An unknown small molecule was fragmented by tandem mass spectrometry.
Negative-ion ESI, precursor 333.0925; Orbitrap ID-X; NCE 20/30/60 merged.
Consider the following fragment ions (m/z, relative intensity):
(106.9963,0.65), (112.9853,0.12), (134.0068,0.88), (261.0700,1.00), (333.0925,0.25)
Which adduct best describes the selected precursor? [M-H]-
What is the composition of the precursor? C16H17N2O4S-
Note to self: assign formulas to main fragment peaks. 261.0700 C13H13N2O2S-; 134.0068 C7H4NS-
Formula: C16H18N2O4S
Which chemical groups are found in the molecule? carboxylic acid, amide, benzene ring, thiazole
Identify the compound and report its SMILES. O=C(O)CCN(C(=O)c1cccc2scnc12)C1CCOCC1
Q: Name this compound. 3-[1-(1,3-benzothiazol-4-yl)-N-(oxan-4-yl)formamido]propanoic acid
